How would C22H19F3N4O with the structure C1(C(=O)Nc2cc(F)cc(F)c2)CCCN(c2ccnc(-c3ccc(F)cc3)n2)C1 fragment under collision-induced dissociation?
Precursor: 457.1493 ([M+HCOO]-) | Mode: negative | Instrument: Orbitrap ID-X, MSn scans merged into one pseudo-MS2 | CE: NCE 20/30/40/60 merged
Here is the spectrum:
(87.0114 57)
(88.0192 143) = C6H2N-
(108.0255 80) = C6H3FN-
(128.0315 999) = C6H4F2N-
(187.0675 97) = C11H8FN2-
(188.0628 40) = C10H7FN3-
(214.0786 628) = C12H9FN3-
(270.1042 47)
(411.1439 659) = C22H18F3N4O-
